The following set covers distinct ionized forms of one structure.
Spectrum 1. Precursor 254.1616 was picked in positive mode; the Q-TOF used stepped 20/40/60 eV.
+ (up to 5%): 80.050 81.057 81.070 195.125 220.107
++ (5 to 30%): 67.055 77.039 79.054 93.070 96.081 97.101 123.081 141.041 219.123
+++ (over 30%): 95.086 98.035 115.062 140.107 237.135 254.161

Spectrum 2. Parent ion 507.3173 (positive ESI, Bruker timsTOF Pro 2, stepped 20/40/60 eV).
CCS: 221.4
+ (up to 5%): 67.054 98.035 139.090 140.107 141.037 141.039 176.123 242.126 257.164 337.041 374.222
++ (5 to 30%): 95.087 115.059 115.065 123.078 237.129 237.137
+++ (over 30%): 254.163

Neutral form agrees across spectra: 253.1543 from 254.1616 as [M+H]+; 253.1550 from 507.3173 as [2M+H]+.
formula	C11H19N5O2
fragments	from the [2M+H]+ precursor, 254.163 C11H20N5O2+; 237.137 C11H17N4O2+; 141.039 C4H5N4O2+; 140.107 C8H14NO+; 95.087 C7H11+
smiles	CC1(N)CCCCC1C(=O)NCc1n[nH]c(=O)[nH]1
